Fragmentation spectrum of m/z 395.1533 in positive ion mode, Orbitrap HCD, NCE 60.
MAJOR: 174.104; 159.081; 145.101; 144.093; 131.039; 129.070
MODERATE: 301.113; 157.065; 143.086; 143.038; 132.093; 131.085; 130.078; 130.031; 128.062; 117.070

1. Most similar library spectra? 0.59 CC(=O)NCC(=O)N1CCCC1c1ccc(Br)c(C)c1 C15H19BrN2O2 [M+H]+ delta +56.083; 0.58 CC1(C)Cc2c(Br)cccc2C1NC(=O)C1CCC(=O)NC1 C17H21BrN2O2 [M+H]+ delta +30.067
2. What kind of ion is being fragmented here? [M+H]+
3. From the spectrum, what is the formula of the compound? C21H22N4O2S
4. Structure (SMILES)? c1(SCC(=O)c2ccc3c(c2)CCCC3)nnc(COc2ccccc2)n1N
